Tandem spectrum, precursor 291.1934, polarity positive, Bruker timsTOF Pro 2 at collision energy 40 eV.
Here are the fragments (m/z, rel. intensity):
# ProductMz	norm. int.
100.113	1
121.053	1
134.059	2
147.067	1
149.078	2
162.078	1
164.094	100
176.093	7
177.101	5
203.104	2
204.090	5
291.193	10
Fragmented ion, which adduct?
[M+H]+
Which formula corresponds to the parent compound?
C14H22N6O
Inferred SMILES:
CN(C)c1ncnc2c1ncn2CC(=O)NCC(C)(C)C
Chemical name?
2-[6-(dimethylamino)-9H-purin-9-yl]-N-(2,2-dimethylpropyl)acetamide
